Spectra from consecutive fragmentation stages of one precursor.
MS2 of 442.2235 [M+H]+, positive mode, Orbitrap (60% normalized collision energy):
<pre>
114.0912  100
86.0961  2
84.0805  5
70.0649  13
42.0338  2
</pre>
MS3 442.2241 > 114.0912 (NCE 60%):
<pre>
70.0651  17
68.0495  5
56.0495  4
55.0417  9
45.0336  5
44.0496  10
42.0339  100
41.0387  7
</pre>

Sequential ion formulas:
C26H28N5O2+ -(C20H16N4O)-> C6H12NO+
Provide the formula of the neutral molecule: C26H27N5O2
Structure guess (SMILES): c1ccc(-c2nn3c(c2-c2ccnc4cc(OCCN5CCOCC5)ccc24)CCC3)nc1
